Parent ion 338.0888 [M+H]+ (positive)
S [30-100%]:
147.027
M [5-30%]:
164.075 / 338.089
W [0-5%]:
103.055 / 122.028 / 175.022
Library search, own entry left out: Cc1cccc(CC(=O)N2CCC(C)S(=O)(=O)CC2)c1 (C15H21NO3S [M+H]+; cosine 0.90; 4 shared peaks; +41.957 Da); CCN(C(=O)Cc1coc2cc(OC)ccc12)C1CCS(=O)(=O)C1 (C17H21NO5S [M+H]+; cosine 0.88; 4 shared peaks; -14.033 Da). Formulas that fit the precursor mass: C16H19NO3S2 (+2.6 ppm), C8H21ClN3O7P (+2.8 ppm), C10H16ClN5O6 (+7.8 ppm), C16H16FNO4S (+9.2 ppm); 80 CHNOPSFCl formulas within 10 ppm. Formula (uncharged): C16H19NO3S2. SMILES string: CC1CCN(C(=O)Cc2csc3ccccc23)CCS1(=O)=O. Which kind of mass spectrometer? Bruker timsTOF Pro 2. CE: 20/40/60 eV combined. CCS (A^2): 175.4.
